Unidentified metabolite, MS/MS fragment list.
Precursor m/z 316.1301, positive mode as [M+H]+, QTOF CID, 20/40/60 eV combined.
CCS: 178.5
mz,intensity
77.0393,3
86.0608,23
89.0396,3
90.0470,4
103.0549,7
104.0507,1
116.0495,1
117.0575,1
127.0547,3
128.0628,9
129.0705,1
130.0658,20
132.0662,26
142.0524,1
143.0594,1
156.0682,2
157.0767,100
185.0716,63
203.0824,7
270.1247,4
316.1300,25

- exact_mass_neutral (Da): 315.1219
- Annotated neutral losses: CH2O2 (formic acid (or H2O + CO)) to 270.1247
- Can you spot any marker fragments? 77.0393 = phenyl
- Determine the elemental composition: C16H17N3O4
- Total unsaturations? 10
- Structure, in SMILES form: O=C(O)C1COCCN1C(=O)Cc1ccc(-n2cccn2)cc1
